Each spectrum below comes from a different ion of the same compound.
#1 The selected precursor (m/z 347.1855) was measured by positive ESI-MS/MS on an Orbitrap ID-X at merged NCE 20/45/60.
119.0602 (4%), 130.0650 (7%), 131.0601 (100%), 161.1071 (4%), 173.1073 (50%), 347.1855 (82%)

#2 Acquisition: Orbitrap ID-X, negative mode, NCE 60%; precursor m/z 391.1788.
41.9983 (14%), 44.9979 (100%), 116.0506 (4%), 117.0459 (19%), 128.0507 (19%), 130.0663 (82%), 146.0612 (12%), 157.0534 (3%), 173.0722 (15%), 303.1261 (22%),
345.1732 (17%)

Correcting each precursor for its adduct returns 346.1782 from 347.1855 as [M+H]+, 346.1806 from 391.1788 as [M+HCOO]-.
{"formula": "C21H22N4O", "fragments": "from the [M+H]+ precursor, 173.1073 C11H13N2+, 161.1071 C10H13N2+, 131.0601 C8H7N2+, 130.0650 C9H8N+, 119.0602 C7H7N2+", "name": "2-(1H-INDOL-3-YL)-N-{[1-(PROPAN-2-YL)-1H-1,3-BENZODIAZOL-5-YL]METHYL}ACETAMIDE", "smiles": "c1nc2cc(CNC(=O)Cc3c[nH]c4ccccc34)ccc2n1C(C)C"}
